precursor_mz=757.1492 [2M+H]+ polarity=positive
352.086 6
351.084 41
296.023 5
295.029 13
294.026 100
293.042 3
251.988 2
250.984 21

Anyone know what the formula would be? C17H18N2O4S2. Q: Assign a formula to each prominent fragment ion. 294.026 C13H12NO3S2+, 250.984 C11H7O3S2+. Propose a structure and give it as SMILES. CC1(C)C(=O)NCCN1C(=O)c1ccc(S(=O)(=O)c2ccccc2)s1. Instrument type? Bruker timsTOF Pro 2. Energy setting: 60 eV. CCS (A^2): 264.9.
